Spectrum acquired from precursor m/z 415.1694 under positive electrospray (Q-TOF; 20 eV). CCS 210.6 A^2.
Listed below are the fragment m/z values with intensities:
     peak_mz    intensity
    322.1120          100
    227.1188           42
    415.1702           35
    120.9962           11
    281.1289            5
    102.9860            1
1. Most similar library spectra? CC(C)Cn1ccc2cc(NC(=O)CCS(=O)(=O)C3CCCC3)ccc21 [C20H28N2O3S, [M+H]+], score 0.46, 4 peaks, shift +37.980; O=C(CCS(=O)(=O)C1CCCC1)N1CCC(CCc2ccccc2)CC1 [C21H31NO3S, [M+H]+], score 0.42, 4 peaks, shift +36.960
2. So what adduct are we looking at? [M+H]+
3. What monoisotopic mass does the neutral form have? 414.1613
4. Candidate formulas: C22H26N2O4S (+1.9 ppm), C14H27F5N2O4S (+2.3 ppm), C27H23FO3 (-2.4 ppm); 155 CHNOPSFCl formulas within 10 ppm
5. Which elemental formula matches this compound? C22H26N2O4S
6. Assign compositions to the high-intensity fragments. 322.1120 C16H20NO4S+, 227.1188 C14H15N2O+, 120.9962 C3H5O3S+
7. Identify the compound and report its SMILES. Cc1ccc(C(=O)Nc2ccccc2)cc1NC(=O)CCS(=O)(=O)C1CCCC1
